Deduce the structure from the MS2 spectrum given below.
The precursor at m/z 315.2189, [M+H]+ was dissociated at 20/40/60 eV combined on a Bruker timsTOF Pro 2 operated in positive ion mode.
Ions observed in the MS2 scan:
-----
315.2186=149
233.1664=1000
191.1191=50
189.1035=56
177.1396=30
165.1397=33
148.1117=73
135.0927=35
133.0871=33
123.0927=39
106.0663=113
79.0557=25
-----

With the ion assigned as [M+H]+, the free molecule has mass 315.2189 - 1.0073 = 314.2116.
There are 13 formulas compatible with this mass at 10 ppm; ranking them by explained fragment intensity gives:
C18H26N4O +3.1 ppm, 91%
C11H23FN10 +8.0 ppm, 87%
C15H27FN4O2 -0.6 ppm, 19%
C16H31N2O2P -2.2 ppm, 19%
m/z 189.1035 is explained by C18H26N4O as C11H13N2O+; no subformula of C11H23FN10 matches it.
Most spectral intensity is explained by C18H26N4O; it sits at +3.1 ppm with RDBE 8.
Main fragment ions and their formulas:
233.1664 C14H21N2O+, loss of C4H6N2
191.1191 C11H15N2O+, loss of C7H12N2
189.1035 C11H13N2O+, loss of C7H14N2
148.1117 C10H14N+, loss of C8H13N3O
106.0663 C7H8N+, loss of C11H19N3O
Hence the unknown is Cc1nccn1CCCC(=O)Nc1cccc(N(C)C(C)C)c1, corresponding to C18H26N4O.
